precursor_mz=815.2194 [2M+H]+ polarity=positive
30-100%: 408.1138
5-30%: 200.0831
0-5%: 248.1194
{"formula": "C20H17N5O3S", "smiles": "Cc1cc(Oc2ncccn2)ccc1NS(=O)(=O)c1cnn(-c2ccccc2)c1", "name": "N-[2-methyl-4-(pyrimidin-2-yloxy)phenyl]-1-phenyl-1H-pyrazole-4-sulfonamide", "instrument": "Bruker timsTOF Pro 2", "collision_energy": "40 eV", "ccs": "278.9"}
